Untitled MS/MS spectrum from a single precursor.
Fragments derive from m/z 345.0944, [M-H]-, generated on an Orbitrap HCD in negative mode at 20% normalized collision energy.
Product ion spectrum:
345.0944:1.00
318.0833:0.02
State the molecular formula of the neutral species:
C17H19ClN4S
SMILES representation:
c1cc(Cl)cc(NC2=NC(=S)N(CC#N)C23CCC(C)CC3)c1
